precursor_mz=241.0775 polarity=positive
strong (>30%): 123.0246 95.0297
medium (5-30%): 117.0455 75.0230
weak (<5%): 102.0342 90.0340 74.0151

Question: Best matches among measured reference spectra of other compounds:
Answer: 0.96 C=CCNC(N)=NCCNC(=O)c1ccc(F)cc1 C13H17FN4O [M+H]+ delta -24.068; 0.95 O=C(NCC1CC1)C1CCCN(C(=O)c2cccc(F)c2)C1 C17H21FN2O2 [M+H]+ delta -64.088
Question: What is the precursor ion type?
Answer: [M+H]+
Question: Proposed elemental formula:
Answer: C14H9FN2O
Question: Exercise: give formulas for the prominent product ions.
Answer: 123.0246 C7H4FO+; 95.0297 C6H4F+; 75.0230 C6H3+; 74.0151 C6H2+
Question: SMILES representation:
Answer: N#Cc1cccc(NC(=O)c2cccc(F)c2)c1
Question: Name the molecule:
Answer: N-(3-cyanophenyl)-3-fluorobenzamide
Question: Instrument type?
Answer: Bruker timsTOF Pro 2
Question: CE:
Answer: 40 eV
Question: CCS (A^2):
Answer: 158.2
